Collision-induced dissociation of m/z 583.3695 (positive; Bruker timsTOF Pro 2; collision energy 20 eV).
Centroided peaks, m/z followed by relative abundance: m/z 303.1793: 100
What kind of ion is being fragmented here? [2M+Na]+
Q: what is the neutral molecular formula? C14H24N4O2
Which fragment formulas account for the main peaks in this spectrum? 303.1793 C14H24N4NaO2+
